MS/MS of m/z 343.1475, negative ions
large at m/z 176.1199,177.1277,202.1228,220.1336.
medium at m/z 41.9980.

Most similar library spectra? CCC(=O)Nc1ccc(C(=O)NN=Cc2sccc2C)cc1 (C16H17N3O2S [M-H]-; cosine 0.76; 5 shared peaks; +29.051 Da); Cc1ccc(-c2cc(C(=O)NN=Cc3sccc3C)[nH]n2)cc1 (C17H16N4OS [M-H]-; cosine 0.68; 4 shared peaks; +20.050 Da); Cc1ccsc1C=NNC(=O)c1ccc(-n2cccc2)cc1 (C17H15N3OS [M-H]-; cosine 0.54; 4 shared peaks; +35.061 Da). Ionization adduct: [M-H]-. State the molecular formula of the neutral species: C19H24N2O2S. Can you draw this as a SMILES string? Cc1ccsc1C=NNC(=O)c1cc(C(C)C)cc(C(C)C)c1O. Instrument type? Orbitrap ID-X. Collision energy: NCE 45%.
